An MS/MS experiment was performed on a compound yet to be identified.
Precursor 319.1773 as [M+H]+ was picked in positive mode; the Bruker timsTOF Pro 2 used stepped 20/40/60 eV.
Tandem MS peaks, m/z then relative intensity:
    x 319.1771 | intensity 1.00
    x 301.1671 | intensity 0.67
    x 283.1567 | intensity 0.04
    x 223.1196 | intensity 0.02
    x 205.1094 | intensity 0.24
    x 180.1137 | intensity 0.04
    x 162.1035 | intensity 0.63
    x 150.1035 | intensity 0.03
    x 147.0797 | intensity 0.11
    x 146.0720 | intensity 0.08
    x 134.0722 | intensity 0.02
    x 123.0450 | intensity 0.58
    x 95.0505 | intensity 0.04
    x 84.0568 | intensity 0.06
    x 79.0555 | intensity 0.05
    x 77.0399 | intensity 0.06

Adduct [M+H]+ -> M = 319.1773 - 1.0073 = 318.1700 Da
10 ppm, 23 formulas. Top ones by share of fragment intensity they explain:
C9H22N10OS +0.5 ppm, 87%
C14H27N2O4P -2.6 ppm, 96%
C16H22N4O3 +2.6 ppm, 98%
C10H23N8O2P +5.9 ppm, 88%
C9H19FN10O2 +7.5 ppm, 96%
Tie-break: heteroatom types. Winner C16H22N4O3 (+2.6 ppm, RDBE 8); runner-up C14H27N2O4P needs more element kinds.
Subformula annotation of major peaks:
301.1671 C16H21N4O2+, loss of water (H2O)
205.1094 C10H13N4O+, loss of C6H10O2
162.1035 C9H12N3+, loss of C7H11NO3
146.0720 C8H8N3+, loss of C8H15NO3
123.0450 C7H7O2+, loss of C9H16N4O
Putative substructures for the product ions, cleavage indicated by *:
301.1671 *C1CC(c2nncn2C)CC1CNC(=O)c1occc1CC
205.1094 *C(=O)NCC1CC(c2nncn2C)CC1*
162.1035 *CC1CC(c2nncn2C)CC1*
146.0720 *C1CC(c2nncn2C)CC1*
Pretty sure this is CCc1ccoc1C(=O)NCC1CC(c2nncn2C)CC1O - formula checks out as C16H22N4O3.
